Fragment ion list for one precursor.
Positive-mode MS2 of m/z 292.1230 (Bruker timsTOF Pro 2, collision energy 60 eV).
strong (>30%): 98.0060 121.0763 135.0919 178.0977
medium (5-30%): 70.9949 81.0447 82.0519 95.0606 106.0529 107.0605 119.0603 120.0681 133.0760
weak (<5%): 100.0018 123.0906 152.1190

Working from [M+H]+: M = 292.1230 - 1.0073 = 291.1157 Da.
Candidate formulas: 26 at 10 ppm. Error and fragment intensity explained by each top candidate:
C13H17N5OS +1.2 ppm, 99%
C10H18FN5O2S -2.7 ppm, 99%
C11H22N3O2PS -4.5 ppm, 99%
C10H15F2N5O3 +4.9 ppm, 84%
Tie-break: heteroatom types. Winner C13H17N5OS (+1.2 ppm, RDBE 8); runner-up C10H18FN5O2S needs more element kinds.
Going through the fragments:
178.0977 C9H12N3O+, loss of C4H6N2S
135.0919 C8H11N2+, loss of C5H7N3OS
121.0763 C7H9N2+, loss of C6H9N3OS
98.0060 C4H4NS+, loss of C9H14N4O
81.0447 C4H5N2+, loss of C9H13N3OS
Structural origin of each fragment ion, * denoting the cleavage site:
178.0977 *C(=O)NCC1CCn2ccnc2C1
135.0919 *CC1CCn2ccnc2C1
121.0763 *C1CCn2ccnc2C1
98.0060 *Cc1cscn1
Identified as c1(CNC(=O)NCC2CCn3ccnc3C2)cscn1 (molecular formula C13H17N5OS).
